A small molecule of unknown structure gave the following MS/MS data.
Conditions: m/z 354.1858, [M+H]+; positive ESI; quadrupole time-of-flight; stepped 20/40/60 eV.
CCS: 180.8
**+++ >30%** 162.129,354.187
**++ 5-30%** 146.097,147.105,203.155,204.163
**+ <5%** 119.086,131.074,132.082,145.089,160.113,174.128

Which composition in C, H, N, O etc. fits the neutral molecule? C17H27N3O3S. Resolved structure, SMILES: C1CN(S(=O)(=O)N2CCN(c3c(C)cc(C)cc3C)CC2)CCO1.
